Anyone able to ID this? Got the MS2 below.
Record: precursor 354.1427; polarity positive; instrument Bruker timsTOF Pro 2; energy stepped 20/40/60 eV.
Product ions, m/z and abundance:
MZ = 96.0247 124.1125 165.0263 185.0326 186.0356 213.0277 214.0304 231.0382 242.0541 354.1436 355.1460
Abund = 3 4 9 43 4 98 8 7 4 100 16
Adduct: [M+H]+
Formula: C17H18F3N3O2
Smiles: CC1(C)CN(C(=O)c2cccn3cc(C(F)(F)F)nc23)C2COCC21
